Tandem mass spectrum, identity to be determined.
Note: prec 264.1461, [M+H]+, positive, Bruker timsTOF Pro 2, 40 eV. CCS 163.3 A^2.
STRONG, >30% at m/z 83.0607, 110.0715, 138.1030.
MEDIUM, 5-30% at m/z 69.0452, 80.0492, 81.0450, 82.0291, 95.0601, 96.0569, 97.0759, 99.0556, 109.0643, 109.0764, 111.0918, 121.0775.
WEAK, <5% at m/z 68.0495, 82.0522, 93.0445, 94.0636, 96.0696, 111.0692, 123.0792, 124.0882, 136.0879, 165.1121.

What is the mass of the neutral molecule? 263.1382
Assign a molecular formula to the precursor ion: C12H18N5O2+
State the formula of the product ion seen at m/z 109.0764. C6H9N2+
Assign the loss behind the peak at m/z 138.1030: C5H6N2O2
Elemental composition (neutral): C12H17N5O2
Compound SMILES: CCn1cc(NC(C)C(=O)Nc2cc(C)no2)cn1
